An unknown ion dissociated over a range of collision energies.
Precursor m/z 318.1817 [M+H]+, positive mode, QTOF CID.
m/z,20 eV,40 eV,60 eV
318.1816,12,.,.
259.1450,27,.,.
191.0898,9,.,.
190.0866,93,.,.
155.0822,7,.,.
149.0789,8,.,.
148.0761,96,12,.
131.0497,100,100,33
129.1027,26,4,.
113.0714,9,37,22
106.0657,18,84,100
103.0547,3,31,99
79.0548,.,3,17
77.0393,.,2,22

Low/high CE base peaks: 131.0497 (C9H7O+) / 106.0657 (C7H8N+).
Assign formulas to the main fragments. 259.1450 C15H19N2O2+; 190.0866 C11H12NO2+; 148.0761 C9H10NO+; 131.0497 C9H7O+; 129.1027 C6H13N2O+; 113.0714 C5H9N2O+; 106.0657 C7H8N+; 103.0547 C8H7+. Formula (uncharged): C17H23N3O3. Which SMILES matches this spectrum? CC(=O)NC(CC(=O)N1CCN(C(C)=O)CC1)c1ccccc1.
